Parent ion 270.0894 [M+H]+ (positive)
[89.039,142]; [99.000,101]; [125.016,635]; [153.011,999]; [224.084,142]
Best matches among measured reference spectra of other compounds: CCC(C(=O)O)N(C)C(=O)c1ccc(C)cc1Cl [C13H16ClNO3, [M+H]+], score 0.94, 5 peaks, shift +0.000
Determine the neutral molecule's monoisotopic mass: 269.0819
Formulas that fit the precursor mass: C13H16ClNO3 (+0.9 ppm), C6H16ClN7OS (-1.6 ppm), C7H17ClN5O2P (+4.8 ppm); 24 CHNOPSFCl formulas within 10 ppm
Identify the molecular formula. C13H16ClNO3
Key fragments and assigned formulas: 224.084 C12H15ClNO+; 153.011 C8H6ClO+; 125.016 C7H6Cl+; 89.039 C7H5+
What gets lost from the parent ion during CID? CH2O2 (formic acid (or H2O + CO)) to 224.084
Which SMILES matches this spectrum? Cc1cc(Cl)cc(C(=O)NC(C(=O)O)C(C)C)c1
Instrument: Bruker timsTOF Pro 2
Energy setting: stepped 20/40/60 eV
Collision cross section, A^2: 162.3
